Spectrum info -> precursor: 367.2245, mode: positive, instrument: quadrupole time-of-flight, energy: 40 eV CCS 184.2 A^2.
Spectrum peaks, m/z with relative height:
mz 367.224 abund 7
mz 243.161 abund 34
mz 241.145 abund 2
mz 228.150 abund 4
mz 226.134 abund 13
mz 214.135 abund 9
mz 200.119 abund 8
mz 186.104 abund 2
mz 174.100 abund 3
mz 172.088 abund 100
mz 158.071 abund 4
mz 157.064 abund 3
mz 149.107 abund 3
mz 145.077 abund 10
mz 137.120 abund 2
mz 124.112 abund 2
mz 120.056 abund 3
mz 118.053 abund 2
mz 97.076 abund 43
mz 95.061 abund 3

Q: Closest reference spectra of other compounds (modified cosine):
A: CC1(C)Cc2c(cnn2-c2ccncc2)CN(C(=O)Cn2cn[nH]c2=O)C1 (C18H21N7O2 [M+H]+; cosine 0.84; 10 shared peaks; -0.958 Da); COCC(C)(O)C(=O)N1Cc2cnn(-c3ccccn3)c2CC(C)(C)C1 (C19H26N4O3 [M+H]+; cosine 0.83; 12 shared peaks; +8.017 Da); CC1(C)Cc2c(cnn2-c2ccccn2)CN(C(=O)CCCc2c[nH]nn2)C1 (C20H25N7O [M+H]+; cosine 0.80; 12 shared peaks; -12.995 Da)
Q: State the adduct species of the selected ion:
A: [M+H]+
Q: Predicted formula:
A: C20H26N6O
Q: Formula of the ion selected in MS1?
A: C20H27N6O+
Q: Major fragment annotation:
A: 243.161 C14H19N4+; 172.088 C10H10N3+; 97.076 C5H9N2+
Q: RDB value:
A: 11
Q: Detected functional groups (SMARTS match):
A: amide, primary amine, nitrile, pyridine, pyrazole
Q: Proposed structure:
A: c1cccnc1-n1ncc2c1CC(C)(C)CN(C(=O)C(N)CCCC#N)C2
Q: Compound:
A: 5-amino-6-[7,7-dimethyl-1-(pyridin-2-yl)-1H,4H,5H,6H,7H,8H-pyrazolo[4,3-c]azepin-5-yl]-6-oxohexanenitrile
